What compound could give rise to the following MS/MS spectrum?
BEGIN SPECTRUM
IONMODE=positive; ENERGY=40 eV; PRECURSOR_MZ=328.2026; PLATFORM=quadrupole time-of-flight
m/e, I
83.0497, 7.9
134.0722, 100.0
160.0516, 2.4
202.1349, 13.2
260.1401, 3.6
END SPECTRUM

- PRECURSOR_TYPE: [M+H]+
- Which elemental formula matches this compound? C19H25N3O2
- Output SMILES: O=C(CC1CCOCC1)Nc1nc2ccccc2n1C1CCCC1
